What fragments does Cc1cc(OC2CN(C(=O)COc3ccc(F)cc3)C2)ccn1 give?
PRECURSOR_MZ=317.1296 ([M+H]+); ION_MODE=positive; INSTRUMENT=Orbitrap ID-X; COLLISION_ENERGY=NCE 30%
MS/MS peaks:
42.0338 10 C2H4N+
56.0494 23 C3H6N+
97.0446 3 C6H6F+
110.0598 100 C6H8NO+
123.0601 4
125.0395 47 C7H6FO+
139.0551 2
151.0551 9
164.0505 14 C9H7FNO+
180.0820 2 C10H11FNO+
206.1051 4 C11H14N2O2+
208.0767 4 C11H11FNO2+
234.0924 33
262.0874 9
317.1291 23 C17H18FN2O3+
